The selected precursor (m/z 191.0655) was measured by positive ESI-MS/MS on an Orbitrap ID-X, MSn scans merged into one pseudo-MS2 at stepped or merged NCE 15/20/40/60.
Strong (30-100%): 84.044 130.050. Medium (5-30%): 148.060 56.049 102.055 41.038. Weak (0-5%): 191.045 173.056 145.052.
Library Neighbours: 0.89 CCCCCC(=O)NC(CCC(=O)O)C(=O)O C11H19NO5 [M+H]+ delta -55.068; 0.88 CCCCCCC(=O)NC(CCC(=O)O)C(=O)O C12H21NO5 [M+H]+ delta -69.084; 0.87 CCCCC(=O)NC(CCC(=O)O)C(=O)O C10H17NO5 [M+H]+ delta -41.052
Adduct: [M+H]+
Formula: C6H10N2O5
Fragments: 148.060 C5H10NO4+; 130.050 C5H8NO3+; 84.044 C4H6NO+
Neutral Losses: CHNO (isocyanic acid) to 148.060
Smiles: NC(=O)NC(CCC(=O)O)C(=O)O
Name: Carglumic acid
Reported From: Homo sapiens, Caenorhabditis elegans
